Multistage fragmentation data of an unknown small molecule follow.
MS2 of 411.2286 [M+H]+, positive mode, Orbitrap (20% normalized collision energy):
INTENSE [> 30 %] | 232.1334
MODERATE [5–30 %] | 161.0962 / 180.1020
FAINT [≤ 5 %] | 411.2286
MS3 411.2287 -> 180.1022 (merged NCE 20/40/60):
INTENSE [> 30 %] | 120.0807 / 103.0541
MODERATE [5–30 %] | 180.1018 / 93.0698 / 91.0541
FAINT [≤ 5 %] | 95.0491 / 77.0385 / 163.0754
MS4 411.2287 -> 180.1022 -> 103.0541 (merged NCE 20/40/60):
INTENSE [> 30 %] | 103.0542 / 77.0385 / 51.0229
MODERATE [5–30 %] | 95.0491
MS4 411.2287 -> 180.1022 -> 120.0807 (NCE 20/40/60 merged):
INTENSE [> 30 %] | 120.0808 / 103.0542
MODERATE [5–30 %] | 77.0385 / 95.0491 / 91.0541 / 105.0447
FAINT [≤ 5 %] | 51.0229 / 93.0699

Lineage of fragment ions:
C24H31N2O4+ -(C14H17NO2)-> C10H14NO2+ -(C2H7NO2)-> C8H7+
C24H31N2O4+ -(C14H17NO2)-> C10H14NO2+ -(C2H4O2)-> C8H10N+
{"formula": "C24H30N2O4", "smiles": "COC(=O)C(Cc1ccccc1)NC(=O)CCNC(=O)c1ccc(C(C)(C)C)cc1"}
